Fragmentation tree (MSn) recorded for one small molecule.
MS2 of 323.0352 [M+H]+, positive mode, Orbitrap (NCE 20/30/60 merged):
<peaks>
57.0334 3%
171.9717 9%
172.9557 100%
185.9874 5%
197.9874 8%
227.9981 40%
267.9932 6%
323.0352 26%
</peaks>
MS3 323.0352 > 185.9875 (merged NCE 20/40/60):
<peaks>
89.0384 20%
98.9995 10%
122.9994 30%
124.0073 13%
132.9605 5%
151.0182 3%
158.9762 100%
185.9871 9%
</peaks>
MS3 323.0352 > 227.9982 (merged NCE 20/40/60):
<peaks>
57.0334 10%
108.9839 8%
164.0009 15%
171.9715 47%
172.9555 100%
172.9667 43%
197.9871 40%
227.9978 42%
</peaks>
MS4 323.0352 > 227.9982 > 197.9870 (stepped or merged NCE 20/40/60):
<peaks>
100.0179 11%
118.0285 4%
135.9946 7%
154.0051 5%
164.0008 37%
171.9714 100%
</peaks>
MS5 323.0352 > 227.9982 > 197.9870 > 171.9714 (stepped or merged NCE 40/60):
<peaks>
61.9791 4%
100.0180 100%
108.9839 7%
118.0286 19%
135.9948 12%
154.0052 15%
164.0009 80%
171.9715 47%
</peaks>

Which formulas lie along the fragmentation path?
C15H13Cl2N2O2+ -(C7H7NO2)-> C8H6Cl2N+
C15H13Cl2N2O2+ -(C5H5NO)-> C10H8Cl2NO+ -(CH2O)-> C9H6Cl2N+ -(C2H2)-> C7H4Cl2N+
{"formula": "C15H12Cl2N2O2", "smiles": "O=C(c1ccc(Cl)cc1Cl)N1CC(Oc2ccncc2)C1"}
